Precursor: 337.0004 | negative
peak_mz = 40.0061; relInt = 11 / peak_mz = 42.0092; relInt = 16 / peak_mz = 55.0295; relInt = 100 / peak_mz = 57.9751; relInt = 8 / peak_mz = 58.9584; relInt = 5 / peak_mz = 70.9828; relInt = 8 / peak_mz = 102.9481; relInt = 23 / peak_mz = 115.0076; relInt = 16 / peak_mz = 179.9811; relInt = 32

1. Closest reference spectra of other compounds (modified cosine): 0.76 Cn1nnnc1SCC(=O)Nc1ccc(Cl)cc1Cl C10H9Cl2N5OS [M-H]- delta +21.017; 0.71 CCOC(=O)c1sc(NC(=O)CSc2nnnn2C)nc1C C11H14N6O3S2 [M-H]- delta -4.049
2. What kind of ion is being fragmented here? [M-H]-
3. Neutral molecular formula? C11H10N6OS3
4. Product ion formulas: 57.9751 CNS-
5. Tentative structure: Cn1nnnc1SCC(=O)Nc1nc(-c2cccs2)cs1
6. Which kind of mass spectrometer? Orbitrap ID-X
7. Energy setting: 60% (normalized)
